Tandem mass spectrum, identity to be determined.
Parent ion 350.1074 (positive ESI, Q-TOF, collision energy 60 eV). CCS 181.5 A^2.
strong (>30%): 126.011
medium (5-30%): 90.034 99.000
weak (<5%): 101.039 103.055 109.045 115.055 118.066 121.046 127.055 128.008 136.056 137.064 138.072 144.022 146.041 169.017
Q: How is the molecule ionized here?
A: [M+H]+
Q: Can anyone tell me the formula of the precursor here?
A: C17H18ClFN3O2+
Q: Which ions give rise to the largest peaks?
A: 126.011 C6H5ClN+; 109.045 C7H6F+; 90.034 C6H4N+
Q: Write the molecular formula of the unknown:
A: C17H17ClFN3O2
Q: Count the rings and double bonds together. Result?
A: 10
Q: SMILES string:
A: O=C(NCc1ccc(Cl)cn1)N1CCOC(c2cccc(F)c2)C1
